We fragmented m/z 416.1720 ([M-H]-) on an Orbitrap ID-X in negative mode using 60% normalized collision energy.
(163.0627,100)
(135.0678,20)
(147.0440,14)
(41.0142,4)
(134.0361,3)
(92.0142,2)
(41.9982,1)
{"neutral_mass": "417.1801", "candidate_formulas": "C18H32ClN5S2 (+1.2 ppm), C22H27NO7 (+1.3 ppm), C23H23N5O3 (-1.9 ppm), C13H32N5O6PS (-4.4 ppm); 62 CHNOPSFCl formulas within 5 ppm", "formula": "C23H23N5O3", "smiles": "COc1ccc(C(NC(=O)NCc2nc(-c3ccco3)n[nH]2)c2ccc(C)cc2)cc1"}
